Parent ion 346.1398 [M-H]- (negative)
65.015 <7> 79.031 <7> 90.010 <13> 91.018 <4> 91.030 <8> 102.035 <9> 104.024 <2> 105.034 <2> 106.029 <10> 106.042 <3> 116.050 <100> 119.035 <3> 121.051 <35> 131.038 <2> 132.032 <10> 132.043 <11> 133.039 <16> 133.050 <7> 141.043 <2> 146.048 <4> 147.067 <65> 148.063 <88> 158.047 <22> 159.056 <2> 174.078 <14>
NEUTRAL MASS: 347.1495
CANDIDATE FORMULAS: C10H26FN5O3S2 (+2.8 ppm), C11H27Cl2N5O3 (-5.8 ppm), C18H17N7O (-6.9 ppm), C16H26ClNO5 (-8.3 ppm); 60 CHNOPSFCl formulas within 10 ppm
FORMULA: C18H17N7O
RDBE: 14
SMILES: Cn1ncc2c(NC3CCN(Cc4ccc(C#N)cc4)C3=O)ncnc21
NAME: 4-{[3-({1-methyl-1H-pyrazolo[3,4-d]pyrimidin-4-yl}amino)-2-oxopyrrolidin-1-yl]methyl}benzonitrile
INSTRUMENT: Bruker timsTOF Pro 2
COLLISION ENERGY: 60 eV
CCS: 187.0
